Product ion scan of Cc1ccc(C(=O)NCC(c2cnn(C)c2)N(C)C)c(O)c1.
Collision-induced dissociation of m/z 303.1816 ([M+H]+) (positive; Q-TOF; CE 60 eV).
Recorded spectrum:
135.0447 100
77.0384 51
107.0496 40
79.0533 30
124.0849 6
109.0398 5
83.0597 4
95.0602 4
109.0639 4
80.0478 2
109.0614 2
Ion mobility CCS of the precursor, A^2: 175.1
